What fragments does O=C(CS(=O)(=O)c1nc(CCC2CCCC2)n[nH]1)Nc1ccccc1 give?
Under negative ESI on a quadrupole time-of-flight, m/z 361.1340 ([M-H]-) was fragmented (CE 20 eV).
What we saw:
|m/z|int|assignment|
|---:|---:|---:|
|242.0972|100|C10H16N3O2S-|
|255.1618|35||
|268.0764|28|C11H14N3O3S-|
|361.1345|90|C17H21N4O3S-|
Ion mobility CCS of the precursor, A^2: 188.5
